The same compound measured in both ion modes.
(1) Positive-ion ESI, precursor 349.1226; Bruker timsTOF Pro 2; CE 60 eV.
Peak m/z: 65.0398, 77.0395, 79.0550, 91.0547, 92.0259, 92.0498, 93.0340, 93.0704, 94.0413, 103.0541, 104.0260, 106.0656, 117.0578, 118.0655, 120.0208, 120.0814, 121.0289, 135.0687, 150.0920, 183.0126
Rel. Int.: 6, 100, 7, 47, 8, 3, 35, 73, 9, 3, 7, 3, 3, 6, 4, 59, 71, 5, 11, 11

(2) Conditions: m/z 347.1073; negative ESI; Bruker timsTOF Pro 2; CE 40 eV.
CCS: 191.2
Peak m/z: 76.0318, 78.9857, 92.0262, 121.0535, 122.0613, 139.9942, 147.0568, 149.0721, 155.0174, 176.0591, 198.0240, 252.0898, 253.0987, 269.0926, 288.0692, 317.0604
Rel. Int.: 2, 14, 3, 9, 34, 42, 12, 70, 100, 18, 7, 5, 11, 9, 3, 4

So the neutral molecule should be 348.1153 from 349.1226 as [M+H]+; 348.1146 from 347.1073 as [M-H]-.
Based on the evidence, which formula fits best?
C17H20N2O4S
Peak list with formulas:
from the [M-H]- precursor, 176.0591 C9H8N2O2-; 155.0174 C7H7O2S-; 149.0721 C8H9N2O-; 139.9942 C6H4O2S-; 122.0613 C7H8NO-
Structure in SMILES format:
COc1c(C)cnc(CNC(=O)c2ccc(S(C)(=O)=O)cc2)c1C
